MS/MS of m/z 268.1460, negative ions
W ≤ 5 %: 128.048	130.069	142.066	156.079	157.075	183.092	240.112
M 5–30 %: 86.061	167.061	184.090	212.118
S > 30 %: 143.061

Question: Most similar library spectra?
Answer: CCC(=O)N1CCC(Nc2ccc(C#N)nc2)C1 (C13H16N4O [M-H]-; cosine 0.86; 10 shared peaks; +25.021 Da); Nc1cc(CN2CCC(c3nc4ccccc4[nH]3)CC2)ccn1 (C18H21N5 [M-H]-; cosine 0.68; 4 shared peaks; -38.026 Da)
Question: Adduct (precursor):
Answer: [M-H]-
Question: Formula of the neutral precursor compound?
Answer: C16H19N3O
Question: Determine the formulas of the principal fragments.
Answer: 212.118 C13H14N3-, 167.061 C11H7N2-, 157.075 C10H9N2-, 143.061 C9H7N2-, 86.061 C4H8NO-
Question: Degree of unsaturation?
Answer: 9
Question: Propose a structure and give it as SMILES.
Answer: CCC(=O)N1CCC(Nc2ccnc3ccccc23)C1
Question: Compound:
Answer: 1-{3-[(quinolin-4-yl)amino]pyrrolidin-1-yl}propan-1-one
Question: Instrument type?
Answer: Bruker timsTOF Pro 2
Question: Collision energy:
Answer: 40 eV
Question: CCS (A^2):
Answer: 168.7
